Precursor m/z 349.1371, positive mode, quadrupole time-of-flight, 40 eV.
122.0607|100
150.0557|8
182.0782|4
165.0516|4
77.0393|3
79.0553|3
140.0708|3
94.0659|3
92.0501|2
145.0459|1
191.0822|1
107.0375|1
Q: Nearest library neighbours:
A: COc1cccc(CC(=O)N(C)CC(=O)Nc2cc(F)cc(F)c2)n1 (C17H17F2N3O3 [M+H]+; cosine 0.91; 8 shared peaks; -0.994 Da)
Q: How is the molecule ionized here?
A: [M+H]+
Q: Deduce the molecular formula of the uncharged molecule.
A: C18H18F2N2O3
Q: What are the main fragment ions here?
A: 182.0782 C10H10F2N+; 165.0516 C10H7F2+
Q: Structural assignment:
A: COc1cccc(CC(=O)N2CC(O)CC2c2ccc(F)c(F)c2)n1
